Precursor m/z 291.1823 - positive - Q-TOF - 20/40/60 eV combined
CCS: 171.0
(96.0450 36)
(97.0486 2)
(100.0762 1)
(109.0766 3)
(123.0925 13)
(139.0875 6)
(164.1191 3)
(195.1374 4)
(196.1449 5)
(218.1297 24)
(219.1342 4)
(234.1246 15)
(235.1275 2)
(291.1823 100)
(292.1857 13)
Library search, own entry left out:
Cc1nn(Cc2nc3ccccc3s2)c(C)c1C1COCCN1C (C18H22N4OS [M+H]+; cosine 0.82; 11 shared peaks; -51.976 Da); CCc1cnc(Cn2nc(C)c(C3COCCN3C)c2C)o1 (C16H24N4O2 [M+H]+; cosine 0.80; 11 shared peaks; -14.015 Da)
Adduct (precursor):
[M+H]+
Mass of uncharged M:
290.1743
Identify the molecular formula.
C15H22N4O2
Q: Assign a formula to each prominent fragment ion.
234.1246 C12H16N3O2+; 218.1297 C12H16N3O+; 196.1449 C10H18N3O+; 164.1191 C9H14N3+; 139.0875 C7H11N2O+; 123.0925 C7H11N2+; 96.0450 C5H6NO+
Which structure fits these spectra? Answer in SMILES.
Cc1cnc(Cn2nc(C)c(C3COCCN3C)c2C)o1
